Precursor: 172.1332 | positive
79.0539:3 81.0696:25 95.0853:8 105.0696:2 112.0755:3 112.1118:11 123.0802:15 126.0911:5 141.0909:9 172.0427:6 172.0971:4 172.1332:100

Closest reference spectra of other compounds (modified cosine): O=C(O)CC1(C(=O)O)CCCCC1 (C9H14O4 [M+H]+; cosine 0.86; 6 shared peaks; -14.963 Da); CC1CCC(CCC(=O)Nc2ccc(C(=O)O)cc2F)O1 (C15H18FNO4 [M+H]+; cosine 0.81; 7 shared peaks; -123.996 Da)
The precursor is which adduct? [M+H]+
Determine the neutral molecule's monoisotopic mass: 171.1259
MolecularFormula: C9H17NO2
Tentative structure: C1CCCCC1(CC(=O)O)NC
Which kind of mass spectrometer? Orbitrap ID-X
Which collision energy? 20% (normalized)
